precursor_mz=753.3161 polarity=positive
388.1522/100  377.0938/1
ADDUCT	[2M+Na]+
FORMULA	C22H23NO4
FRAGMENTS	388.1522 C22H23NNaO4+
INSTRUMENT	Bruker timsTOF Pro 2
COLLISION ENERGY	40 eV
CCS	266.4
